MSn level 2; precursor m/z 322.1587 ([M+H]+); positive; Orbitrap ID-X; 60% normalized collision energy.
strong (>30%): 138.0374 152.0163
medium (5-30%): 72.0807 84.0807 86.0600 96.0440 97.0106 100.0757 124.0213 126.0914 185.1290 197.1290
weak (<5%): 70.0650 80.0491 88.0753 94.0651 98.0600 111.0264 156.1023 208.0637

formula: C16H23N3O2S
smiles: O=C(C1CN(Cc2nc3c(s2)CCC3)CCO1)N1CCCC1
name: 4-({4H,5H,6H-cyclopenta[d][1,3]thiazol-2-yl}methyl)-2-(pyrrolidine-1-carbonyl)morpholine
